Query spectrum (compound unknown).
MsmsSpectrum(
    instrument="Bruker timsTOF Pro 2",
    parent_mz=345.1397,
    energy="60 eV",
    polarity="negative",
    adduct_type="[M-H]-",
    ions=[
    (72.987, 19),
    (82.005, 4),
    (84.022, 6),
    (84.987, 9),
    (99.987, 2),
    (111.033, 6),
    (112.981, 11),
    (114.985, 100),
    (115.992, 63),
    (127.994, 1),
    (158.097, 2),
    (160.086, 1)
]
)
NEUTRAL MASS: 346.1463
FRAGMENTS: 115.992 C2H2N3OS-; 112.981 C3HN2OS-; 84.022 C2H2N3O-; 82.005 C2N3O-
FORMULA: C17H22N4O2S
RDBE: 9
SMILES: Cc1ccc(C2(CNC(=O)CSc3n[nH]c(=O)[nH]3)CCC2)cc1C
